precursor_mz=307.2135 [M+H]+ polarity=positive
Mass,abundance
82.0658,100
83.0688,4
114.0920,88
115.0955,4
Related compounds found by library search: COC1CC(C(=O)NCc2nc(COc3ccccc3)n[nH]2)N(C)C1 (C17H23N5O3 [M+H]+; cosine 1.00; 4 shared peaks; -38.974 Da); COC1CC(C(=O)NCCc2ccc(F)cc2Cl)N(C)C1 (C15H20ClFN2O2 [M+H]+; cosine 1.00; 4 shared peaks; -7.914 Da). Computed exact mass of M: 306.2056. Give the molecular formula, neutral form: C16H26N4O2. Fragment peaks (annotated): 114.0920 C6H12NO+, 82.0658 C5H8N+. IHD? 6. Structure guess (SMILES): COC1CC(C(=O)Nc2cnn(C3CCCC3)c2C)N(C)C1. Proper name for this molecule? (2S,4S)-N-(1-cyclopentyl-5-methyl-1H-pyrazol-4-yl)-4-methoxy-1-methylpyrrolidine-2-carboxamide. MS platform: Bruker timsTOF Pro 2. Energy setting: 40 eV. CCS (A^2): 177.4.
